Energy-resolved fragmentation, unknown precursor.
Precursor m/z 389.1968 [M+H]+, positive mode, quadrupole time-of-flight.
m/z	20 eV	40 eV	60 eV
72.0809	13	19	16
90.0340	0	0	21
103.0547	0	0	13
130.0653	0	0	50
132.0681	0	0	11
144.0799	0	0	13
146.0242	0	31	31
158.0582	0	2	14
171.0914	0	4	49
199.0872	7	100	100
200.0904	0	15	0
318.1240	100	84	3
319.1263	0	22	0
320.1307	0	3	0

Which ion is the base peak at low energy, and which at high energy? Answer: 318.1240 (C19H16N3O2+) and 199.0872 (C12H11N2O+), respectively.
Q: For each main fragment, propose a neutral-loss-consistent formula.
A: 318.1240 C19H16N3O2+, 199.0872 C12H11N2O+, 171.0914 C11H11N2+, 158.0582 C10H8NO+, 146.0242 C8H4NO2+, 144.0799 C10H10N+, 132.0681 C8H8N2+, 130.0653 C9H8N+
Q: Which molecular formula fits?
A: C23H24N4O2
Q: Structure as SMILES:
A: Cc1cc(C)nn1-c1ccc(C(=O)Nc2ccccc2C(=O)N2CCCC2)cc1
